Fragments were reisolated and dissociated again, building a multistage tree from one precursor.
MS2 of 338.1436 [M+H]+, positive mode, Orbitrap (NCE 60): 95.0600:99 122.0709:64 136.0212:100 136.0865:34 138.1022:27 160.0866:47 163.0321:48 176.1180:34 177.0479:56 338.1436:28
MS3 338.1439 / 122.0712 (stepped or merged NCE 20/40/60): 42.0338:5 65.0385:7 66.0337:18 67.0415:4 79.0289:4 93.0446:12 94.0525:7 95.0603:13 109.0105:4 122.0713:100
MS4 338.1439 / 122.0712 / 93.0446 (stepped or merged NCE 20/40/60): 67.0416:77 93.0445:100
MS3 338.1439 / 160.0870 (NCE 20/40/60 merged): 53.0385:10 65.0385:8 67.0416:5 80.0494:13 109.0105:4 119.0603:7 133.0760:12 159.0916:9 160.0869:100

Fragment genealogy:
C18H20N5S+, minus C12H12N2S gives C6H8N3+, minus CH3N gives C5H5N2+
C18H20N5S+, minus C9H10N2S gives C9H10N3+
{"formula": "C18H19N5S", "smiles": "Cc1ccc(N2CC3CN(c4nc5ccccc5s4)CC3C2)nn1"}
